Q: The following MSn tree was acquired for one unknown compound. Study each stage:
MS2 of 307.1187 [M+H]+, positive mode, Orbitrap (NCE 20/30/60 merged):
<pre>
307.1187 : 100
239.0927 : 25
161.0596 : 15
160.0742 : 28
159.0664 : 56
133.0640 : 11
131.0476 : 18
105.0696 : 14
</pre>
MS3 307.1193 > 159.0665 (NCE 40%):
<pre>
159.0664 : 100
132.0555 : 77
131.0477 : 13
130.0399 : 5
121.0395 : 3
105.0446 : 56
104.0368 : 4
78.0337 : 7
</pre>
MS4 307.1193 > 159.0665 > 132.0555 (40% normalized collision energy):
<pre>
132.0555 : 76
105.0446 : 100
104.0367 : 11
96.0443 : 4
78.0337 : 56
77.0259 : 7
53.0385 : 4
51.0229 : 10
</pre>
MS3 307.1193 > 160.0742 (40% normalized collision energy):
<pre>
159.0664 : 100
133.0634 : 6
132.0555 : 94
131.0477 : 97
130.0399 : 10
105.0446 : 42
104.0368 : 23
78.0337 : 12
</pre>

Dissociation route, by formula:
C17H15N4O2+ -(C9H8O2)-> C8H7N4+ -(CHN)-> C7H6N3+
C17H15N4O2+ -(C9H7O2)-> C8H8N4+
formula: C17H14N4O2
smiles: c1coc(C(CNc2ncnc3cnccc23)c2ccco2)c1
